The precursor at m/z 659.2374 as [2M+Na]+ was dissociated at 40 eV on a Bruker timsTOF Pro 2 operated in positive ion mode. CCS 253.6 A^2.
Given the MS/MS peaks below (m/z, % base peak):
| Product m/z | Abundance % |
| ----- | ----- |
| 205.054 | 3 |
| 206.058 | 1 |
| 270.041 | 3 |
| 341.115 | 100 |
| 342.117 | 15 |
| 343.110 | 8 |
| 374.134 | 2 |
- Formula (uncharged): C16H19ClN4O
